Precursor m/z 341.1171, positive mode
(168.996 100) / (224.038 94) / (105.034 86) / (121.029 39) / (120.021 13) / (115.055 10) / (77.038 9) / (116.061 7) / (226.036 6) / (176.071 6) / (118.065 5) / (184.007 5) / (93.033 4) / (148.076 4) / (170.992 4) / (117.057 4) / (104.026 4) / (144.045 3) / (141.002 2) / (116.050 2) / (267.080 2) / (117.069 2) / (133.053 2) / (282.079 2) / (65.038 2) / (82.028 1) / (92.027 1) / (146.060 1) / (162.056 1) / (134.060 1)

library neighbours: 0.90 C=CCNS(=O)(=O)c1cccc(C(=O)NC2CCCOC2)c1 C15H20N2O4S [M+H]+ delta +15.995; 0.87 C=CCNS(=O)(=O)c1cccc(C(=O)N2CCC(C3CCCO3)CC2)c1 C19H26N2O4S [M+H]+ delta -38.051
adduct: [M+H]+
neutral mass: 340.1093
formula: C15H20N2O5S
fragments: 224.038 C10H10NO3S+, 184.007 C7H6NO3S+, 176.071 C10H10NO2+, 168.996 C7H5O3S+, 148.076 C9H10NO+, 118.065 C8H8N+, 105.034 C7H5O+, 77.038 C6H5+
smiles: C=CCNS(=O)(=O)c1cccc(C(=O)NCC2OCCCO2)c1
instrument: Bruker timsTOF Pro 2
collision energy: 40 eV
ccs: 183.2
